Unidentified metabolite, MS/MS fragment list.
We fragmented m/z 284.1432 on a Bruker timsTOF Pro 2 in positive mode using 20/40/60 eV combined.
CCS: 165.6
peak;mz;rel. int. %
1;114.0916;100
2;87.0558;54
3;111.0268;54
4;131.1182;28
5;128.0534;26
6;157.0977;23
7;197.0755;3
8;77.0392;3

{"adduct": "[M+H]+", "neutral_mass": "283.1354", "precursor_ion": "C13H22N3O2S+", "fragments": "197.0755 C9H13N2OS+, 157.0977 C7H13N2O2+, 131.1182 C6H15N2O+, 128.0534 C6H10NS+, 114.0916 C6H12NO+, 111.0268 C6H7S+, 87.0558 C3H7N2O+", "formula": "C13H21N3O2S", "rdbe": "5", "groups": "amide; urea; thiophene", "smiles": "CC(C)C(=O)NCCNC(=O)NCCc1cccs1"}
